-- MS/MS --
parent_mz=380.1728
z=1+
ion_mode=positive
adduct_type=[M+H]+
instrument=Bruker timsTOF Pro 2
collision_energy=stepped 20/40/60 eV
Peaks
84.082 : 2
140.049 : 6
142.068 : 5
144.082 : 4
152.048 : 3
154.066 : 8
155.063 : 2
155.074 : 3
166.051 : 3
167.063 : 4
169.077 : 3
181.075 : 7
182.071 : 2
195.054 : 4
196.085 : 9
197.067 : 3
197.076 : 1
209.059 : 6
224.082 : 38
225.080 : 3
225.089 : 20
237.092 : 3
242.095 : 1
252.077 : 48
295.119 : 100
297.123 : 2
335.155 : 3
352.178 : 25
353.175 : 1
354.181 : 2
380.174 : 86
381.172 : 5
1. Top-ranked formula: C20H21N5O3
2. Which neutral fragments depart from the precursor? CO (carbon monoxide) to 352.178
3. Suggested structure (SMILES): CCC1C(=O)NCCN1C(=O)c1cccc(-c2cnc3[nH]c(=O)n(C)c3c2)c1
